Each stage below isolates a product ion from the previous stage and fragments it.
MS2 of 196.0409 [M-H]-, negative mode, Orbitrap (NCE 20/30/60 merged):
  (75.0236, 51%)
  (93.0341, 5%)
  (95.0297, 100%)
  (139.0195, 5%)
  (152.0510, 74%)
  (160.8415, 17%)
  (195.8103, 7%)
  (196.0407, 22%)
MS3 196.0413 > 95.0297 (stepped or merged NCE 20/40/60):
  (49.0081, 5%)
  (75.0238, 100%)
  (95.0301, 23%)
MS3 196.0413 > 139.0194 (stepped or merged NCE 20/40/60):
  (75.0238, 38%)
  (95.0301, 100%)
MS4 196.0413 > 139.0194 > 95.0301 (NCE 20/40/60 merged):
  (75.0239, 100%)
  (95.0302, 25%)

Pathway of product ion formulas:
C9H7FNO3- -(C3H3NO3)-> C6H4F-
C9H7FNO3- -(C2H3NO)-> C7H4FO2- -(CO2)-> C6H4F-
Q: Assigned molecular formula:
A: C9H8FNO3
Q: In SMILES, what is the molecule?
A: O=C(O)CNC(=O)c1cccc(F)c1
Q: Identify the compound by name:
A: (3-Fluoro-benzoylamino)-acetic acid
